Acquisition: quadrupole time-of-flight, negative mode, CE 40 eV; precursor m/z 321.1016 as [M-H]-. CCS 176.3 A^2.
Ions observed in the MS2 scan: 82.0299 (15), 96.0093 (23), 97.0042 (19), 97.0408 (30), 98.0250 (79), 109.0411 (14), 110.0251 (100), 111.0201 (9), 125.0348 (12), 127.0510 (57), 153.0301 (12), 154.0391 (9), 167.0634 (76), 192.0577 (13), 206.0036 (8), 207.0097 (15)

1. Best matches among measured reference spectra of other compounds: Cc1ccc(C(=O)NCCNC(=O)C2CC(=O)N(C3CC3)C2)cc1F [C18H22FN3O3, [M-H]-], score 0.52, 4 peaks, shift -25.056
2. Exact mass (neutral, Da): 322.1084
3. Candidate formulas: C16H19ClN2O3 (+1.4 ppm), C13H23Cl2F3O (+3.3 ppm), C22H14N2O (-5.4 ppm), C19H15FN2O2 (-8.9 ppm), C10H17F2N6O2P (-9.3 ppm); 60 CHNOPSFCl formulas within 10 ppm
4. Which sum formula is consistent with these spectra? C16H19ClN2O3
5. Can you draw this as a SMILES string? CC(C)C(C(=O)N1CC2(CNC(=O)O2)C1)c1cccc(Cl)c1
